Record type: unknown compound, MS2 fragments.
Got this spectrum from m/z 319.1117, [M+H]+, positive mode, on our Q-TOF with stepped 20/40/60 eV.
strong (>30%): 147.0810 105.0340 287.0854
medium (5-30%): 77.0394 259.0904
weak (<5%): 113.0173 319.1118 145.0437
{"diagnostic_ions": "77.0394 = phenyl", "formula": "C16H18N2O3S", "rdbe": "9", "groups": "amide; methoxy; benzene ring; thiazole", "smiles": "COCc1csc(NC(=O)C2(c3ccccc3)CCCO2)n1"}
